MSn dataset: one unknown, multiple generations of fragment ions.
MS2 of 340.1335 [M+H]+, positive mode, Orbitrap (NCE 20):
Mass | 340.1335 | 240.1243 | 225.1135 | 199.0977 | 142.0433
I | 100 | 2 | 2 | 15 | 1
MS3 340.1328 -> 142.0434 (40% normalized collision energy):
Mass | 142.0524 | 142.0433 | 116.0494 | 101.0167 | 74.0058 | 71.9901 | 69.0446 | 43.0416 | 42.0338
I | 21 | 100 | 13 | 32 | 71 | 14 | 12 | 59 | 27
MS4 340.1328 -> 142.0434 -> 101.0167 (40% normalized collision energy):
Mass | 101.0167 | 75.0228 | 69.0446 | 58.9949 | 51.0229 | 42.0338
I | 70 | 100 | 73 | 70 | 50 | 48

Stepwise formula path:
C16H18N7S+ -(C11H10N4)-> C5H8N3S+ -(C2H3N)-> C3H5N2S+
FORMULA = C16H17N7S
SMILES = Cc1nsc(N2CCN(c3ccc(-c4cccnc4)nn3)CC2)n1
